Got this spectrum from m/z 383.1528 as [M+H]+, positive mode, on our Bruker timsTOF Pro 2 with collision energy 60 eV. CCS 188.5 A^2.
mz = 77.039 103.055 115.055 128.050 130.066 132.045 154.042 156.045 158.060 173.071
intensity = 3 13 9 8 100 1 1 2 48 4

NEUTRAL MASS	382.1448
PRECURSOR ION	C22H24ClN2O2+
FRAGMENTS	158.060 C10H8NO+; 130.066 C9H8N+; 103.055 C8H7+
DIAGNOSTIC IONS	77.039 = phenyl
FORMULA	C22H23ClN2O2
RDBE	12
GROUPS	tertiary amine, benzene ring, pyridine, morpholine, aryl chloride
SMILES	CC1(C)COC(c2ccccc2Cl)CN1Cc1cc2ccccc2[nH]c1=O
NAME	3-{[2-(2-chlorophenyl)-5,5-dimethylmorpholin-4-yl]methyl}-1,2-dihydroquinolin-2-one
